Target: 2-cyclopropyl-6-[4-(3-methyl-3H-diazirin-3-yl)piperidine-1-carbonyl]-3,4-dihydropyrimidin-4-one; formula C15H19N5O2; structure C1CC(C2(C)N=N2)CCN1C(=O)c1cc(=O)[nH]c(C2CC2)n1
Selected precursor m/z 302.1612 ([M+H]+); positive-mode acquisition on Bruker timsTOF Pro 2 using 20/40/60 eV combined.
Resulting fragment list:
(274.1554;1000); (192.0777;352); (135.0563;270); (180.0778;121); (95.0861;105); (163.0512;100); (302.1615;69); (112.1128;55); (110.0968;43); (207.1130;37); (125.0354;33); (68.0502;32); (165.0672;26); (227.1187;26); (206.0926;26); (179.1186;22); (181.0618;20); (256.1452;20)
Collision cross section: 176.6
